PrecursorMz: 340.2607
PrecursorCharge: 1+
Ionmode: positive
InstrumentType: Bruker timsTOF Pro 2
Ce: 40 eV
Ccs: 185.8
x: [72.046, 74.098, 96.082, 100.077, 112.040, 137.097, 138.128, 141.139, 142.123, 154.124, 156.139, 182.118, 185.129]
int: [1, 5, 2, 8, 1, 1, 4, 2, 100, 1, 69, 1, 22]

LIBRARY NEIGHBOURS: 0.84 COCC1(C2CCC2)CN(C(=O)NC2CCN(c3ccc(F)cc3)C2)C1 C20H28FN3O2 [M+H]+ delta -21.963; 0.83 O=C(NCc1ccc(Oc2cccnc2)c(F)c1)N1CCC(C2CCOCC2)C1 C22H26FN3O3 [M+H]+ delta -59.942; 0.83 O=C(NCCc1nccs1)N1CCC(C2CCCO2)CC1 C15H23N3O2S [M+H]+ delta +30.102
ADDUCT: [M+H]+
CANDIDATE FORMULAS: C15H34FN3O4 (+0.3 ppm), C11H33N9OS (+1.6 ppm), C18H33N3O3 (+3.6 ppm), C13H34ClN7O (+6.2 ppm), C18H36ClF2N (+8.8 ppm); 13 CHNOPSFCl formulas within 10 ppm
FORMULA: C18H33N3O3
SMILES: O=C(NCCCC(=O)N(CC)CC)N1CCCC2(CCCCO2)C1
NAME: N,N-diethyl-4-({1-oxa-8-azaspiro[5.5]undecane-8-carbonyl}amino)butanamide
